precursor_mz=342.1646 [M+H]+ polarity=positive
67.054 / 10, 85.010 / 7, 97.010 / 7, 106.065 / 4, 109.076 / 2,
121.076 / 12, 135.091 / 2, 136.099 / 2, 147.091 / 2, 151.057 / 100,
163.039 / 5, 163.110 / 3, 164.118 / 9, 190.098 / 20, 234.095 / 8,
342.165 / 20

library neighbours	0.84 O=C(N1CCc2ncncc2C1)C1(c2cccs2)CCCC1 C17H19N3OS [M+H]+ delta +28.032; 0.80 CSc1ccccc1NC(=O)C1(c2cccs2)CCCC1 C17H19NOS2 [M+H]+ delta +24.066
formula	C19H23N3OS
fragments	190.098 C10H12N3O+; 151.057 C9H11S+; 121.076 C7H9N2+
smiles	O=C(N1CCn2nc3c(c2C1)CCC3)C1(c2cccs2)CCCC1
instrument	Orbitrap ID-X
collision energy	NCE 45%
